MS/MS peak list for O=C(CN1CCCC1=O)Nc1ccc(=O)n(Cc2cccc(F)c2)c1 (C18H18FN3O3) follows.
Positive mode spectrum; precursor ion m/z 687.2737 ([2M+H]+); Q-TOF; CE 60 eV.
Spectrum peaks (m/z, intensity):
5-30%: 70.065 [C4H8N+]	126.054 [C6H8NO2+]	219.093 [C12H12FN2O+]	344.140 [C18H19FN3O3+]
30-100%: 98.059 [C5H8NO+]	109.045 [C7H6F+]
